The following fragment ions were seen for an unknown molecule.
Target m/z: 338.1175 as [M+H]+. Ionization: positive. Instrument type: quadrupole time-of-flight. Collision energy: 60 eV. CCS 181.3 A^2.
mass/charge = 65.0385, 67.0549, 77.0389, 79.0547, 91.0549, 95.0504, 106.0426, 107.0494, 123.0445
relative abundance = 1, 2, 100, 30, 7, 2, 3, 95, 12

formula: C15H19N3O4S
smiles: n1c(C2CC2)noc1CNS(=O)(=O)c1ccc(OCC)cc1C
